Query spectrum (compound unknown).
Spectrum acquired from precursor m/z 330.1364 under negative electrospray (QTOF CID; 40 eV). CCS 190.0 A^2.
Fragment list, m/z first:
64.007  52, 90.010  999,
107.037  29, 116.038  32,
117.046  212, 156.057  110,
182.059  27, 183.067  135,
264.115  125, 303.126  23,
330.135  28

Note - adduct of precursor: [M-H]-. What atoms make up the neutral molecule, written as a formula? C19H17N5O. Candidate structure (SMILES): Cc1cc(C)cc(NC(=O)c2ccc(-n3ncc(C#N)c3N)cc2)c1.
